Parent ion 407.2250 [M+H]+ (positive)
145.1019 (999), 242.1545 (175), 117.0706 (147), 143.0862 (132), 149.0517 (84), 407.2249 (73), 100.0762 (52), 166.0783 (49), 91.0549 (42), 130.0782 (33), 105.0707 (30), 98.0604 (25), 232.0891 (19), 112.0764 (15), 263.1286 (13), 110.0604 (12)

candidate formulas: C21H36F2OS2 (+0.4 ppm), C24H27FN4O (+2.1 ppm), C12H31FN6O8 (-2.5 ppm), C10H32FN10O2PS (+6.2 ppm); 79 CHNOPSFCl formulas within 10 ppm
formula: C24H27FN4O
fragments: 242.1545 C16H20NO+, 166.0783 C8H9FN3+, 149.0517 C8H6FN2+, 100.0762 C5H10NO+
smiles: C(=O)(NCc1nc2cc(F)ccc2[nH]1)C1CCN(CC2CCCc3ccccc32)C1
instrument: Bruker timsTOF Pro 2
collision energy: 40 eV
ccs: 198.2
